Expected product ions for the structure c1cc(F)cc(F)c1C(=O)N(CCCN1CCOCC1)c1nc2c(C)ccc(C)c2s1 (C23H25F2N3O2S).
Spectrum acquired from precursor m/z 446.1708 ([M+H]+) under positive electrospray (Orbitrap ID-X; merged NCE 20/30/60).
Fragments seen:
100.0753, 18 (C5H10NO+)
126.0910, 3 (C7H12NO+)
128.1068, 28 (C7H14NO+)
141.0143, 100 (C7H3F2O+)
210.0495, 5
245.0185, 11
359.1021, 50 (C19H17F2N2OS+)
446.1703, 74 (C23H26F2N3O2S+)
